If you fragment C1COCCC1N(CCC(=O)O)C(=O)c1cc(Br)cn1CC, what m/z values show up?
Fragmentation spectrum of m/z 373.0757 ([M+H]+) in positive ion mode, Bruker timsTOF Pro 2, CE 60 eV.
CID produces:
199.9713	100	C7H7BrNO+
143.9446	93	C4H3BrN+
171.9398	83	C5H3BrNO+
93.0576	40	C6H7N+
171.9757	15	C6H7BrN+
92.0498	15	C6H6N+
116.9340	12
181.9608	11	C7H5BrN+
92.9339	10
144.9659	7
173.9556	6	C5H5BrNO+
120.0463	4	C7H6NO+
185.9912	3
156.9517	3
157.9607	2	C5H5BrN+
121.0517	2
CCS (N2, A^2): 177.1
